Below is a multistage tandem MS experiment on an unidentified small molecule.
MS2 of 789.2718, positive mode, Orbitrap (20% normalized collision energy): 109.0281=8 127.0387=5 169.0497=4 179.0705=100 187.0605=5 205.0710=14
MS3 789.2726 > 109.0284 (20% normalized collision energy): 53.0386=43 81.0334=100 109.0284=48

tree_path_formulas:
C37H45N2O17+ -(C31H40N2O15)-> C6H5O2+
Ion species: [M+NH4]+. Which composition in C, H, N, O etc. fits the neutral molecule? C37H41NO17. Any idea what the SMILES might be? COc1cc(C)c(C(=O)Oc2cc(C)c(C(=O)Oc3cc(C)c(C(=O)NC(C)C(=O)O)c(O)c3)c(OC3OC(CO)C(O)C(O)C3OC(C)=O)c2)c(OC)c1. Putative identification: Amidepsine H.
